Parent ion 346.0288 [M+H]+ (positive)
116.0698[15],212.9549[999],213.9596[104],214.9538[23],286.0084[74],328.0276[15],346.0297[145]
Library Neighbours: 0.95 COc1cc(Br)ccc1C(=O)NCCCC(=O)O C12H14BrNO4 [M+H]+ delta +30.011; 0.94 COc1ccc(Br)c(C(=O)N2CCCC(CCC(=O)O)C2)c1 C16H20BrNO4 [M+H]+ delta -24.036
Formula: C13H16BrNO5
Smiles: COC(=O)C(C)(O)CNC(=O)c1ccc(Br)cc1OC
Instrument: Bruker timsTOF Pro 2
Collision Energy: 20 eV
Ccs: 167.9
